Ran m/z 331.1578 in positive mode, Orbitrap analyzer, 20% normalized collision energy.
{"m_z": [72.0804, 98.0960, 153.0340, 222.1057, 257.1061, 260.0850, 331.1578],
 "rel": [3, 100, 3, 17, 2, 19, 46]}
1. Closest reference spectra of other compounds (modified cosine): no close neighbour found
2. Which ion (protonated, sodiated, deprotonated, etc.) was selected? [M+H]+
3. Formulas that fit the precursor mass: C9H26N6O3S2 (-0.8 ppm), C19H23ClN2O (+1.9 ppm), C13H27FO6S (-2.2 ppm), C17H22N4OS (-2.8 ppm), C8H21F2N8O2P (+3.7 ppm); 24 CHNOPSFCl formulas within 5 ppm
4. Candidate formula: C17H22N4OS
5. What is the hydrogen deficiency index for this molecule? 9
6. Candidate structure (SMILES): Cc1ccccc1Cc1n[nH]c(SCCN2CCCC2)nc1=O
